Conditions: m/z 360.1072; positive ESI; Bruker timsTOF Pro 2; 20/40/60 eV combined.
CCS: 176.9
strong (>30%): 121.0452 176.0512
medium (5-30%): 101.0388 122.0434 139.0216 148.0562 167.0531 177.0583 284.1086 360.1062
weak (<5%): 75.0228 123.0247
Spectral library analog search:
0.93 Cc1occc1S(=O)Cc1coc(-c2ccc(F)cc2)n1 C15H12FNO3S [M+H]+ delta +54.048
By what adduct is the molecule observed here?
[M+H]+
Mass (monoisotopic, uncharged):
359.0991
Which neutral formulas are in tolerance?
C19H18FNO3S (+2.2 ppm), C14H18F5NO2S (+5.8 ppm), C15H20ClFN3O2P (+9.3 ppm); 95 CHNOPSFCl formulas within 10 ppm
Predicted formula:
C19H18FNO3S
Major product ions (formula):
176.0512 C10H7FNO+; 167.0531 C9H11OS+; 148.0562 C9H7FN+; 139.0216 C7H7OS+; 101.0388 C8H5+
Propose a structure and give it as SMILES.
Cc1ccccc1OCCS(=O)Cc1coc(-c2ccc(F)cc2)n1
Assigned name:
2-(4-fluorophenyl)-4-{[2-(2-methylphenoxy)ethanesulfinyl]methyl}-1,3-oxazole
